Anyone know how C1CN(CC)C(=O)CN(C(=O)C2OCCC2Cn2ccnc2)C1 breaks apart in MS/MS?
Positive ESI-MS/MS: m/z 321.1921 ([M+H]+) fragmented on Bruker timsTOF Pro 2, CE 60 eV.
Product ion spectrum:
(69.045,17%)
(70.065,32%)
(72.081,51%)
(81.044,15%)
(83.049,100%)
(84.081,50%)
(86.060,20%)
(86.096,23%)
(111.044,81%)
(114.055,27%)
(141.103,25%)
(142.087,21%)
CCS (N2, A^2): 167.8
